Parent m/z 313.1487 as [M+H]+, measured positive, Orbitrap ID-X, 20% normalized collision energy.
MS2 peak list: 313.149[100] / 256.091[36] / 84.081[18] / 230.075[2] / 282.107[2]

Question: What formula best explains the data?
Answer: C17H20N4S
Question: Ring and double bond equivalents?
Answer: 10
Question: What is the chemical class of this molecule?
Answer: Organoheterocyclic compounds > Benzodiazepines
Question: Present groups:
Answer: tertiary amine; aniline nitrogen; benzene ring; piperazine; thiophene
Question: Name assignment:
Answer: olanzapine
Question: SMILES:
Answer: Cc1cc2c(s1)Nc1ccccc1N=C2N1CCN(C)CC1
